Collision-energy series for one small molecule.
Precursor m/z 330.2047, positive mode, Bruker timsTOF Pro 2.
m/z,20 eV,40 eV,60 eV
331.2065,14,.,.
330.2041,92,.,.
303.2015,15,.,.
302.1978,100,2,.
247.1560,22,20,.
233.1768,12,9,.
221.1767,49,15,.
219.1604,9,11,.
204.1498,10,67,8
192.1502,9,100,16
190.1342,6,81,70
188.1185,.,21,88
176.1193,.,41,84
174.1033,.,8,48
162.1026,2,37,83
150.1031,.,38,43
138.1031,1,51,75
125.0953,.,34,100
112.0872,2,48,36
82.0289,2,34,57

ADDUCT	[M+H]+
FRAGMENTS	247.1560 C13H19N4O+, 221.1767 C12H21N4+, 219.1604 C12H19N4+, 204.1498 C12H18N3+, 192.1502 C11H18N3+, 190.1342 C11H16N3+, 188.1185 C11H14N3+, 176.1193 C10H14N3+
FORMULA	C16H23N7O
SMILES	CC(C)c1n[nH]c(C2CN(C(=O)c3cnnn3C)CC2C2CC2)n1
